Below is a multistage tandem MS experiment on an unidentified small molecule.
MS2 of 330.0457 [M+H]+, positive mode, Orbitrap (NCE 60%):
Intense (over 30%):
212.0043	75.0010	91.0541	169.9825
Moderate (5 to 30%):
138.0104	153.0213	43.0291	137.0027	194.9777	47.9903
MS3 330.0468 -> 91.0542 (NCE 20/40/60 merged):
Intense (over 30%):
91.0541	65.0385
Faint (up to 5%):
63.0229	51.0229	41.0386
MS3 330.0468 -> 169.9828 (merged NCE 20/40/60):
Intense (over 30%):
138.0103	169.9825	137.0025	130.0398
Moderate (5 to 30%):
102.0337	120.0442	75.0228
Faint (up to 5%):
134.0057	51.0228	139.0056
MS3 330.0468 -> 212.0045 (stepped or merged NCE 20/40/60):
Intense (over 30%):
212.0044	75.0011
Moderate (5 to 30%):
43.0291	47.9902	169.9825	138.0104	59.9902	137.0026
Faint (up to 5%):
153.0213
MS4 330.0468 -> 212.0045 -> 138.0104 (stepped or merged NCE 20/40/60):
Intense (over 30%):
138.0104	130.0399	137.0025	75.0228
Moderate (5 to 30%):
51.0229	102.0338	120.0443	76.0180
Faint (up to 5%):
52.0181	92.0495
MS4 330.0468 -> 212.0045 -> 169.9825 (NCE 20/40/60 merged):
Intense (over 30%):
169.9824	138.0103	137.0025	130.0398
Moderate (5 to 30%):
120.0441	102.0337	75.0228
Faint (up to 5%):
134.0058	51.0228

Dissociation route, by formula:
C16H13ClN3OS+ -(C9H6ClN3OS)-> C7H7+
C16H13ClN3OS+ -(C8H6O)-> C8H7ClN3S+ -(CH2N2)-> C7H5ClNS+
formula: C16H12ClN3OS
smiles: O=C(Cc1ccccc1)Nc1nnc(-c2ccccc2Cl)s1
